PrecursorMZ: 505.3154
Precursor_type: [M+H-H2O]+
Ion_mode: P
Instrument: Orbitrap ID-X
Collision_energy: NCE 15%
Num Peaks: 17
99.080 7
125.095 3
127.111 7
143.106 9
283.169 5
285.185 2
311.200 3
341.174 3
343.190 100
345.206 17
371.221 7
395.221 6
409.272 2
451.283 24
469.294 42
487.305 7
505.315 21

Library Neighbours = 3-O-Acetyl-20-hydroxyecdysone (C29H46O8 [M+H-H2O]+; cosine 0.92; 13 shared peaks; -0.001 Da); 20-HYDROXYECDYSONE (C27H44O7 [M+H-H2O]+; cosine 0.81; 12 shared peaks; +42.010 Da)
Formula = C29H46O8
Fragments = 469.294 C29H41O5+, 451.283 C29H39O4+, 371.221 C23H31O4+, 345.206 C21H29O4+, 343.190 C21H27O4+, 143.106 C8H15O2+, 127.111 C8H15O+, 99.080 C6H11O+
Neutral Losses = H4O2 (two waters) to 469.294
Np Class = Terpenoids; Steroids
Groups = ester; ketone; alcohol; steroid-type tetracycle
Smiles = CC(=O)OC1CC2(C)C(CC1O)C(=O)C=C1C2CCC2(C)C(C(C)(O)C(O)CCC(C)(C)O)CCC12O
Name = 2-O-Acetyl-20-hydroxyecdysone
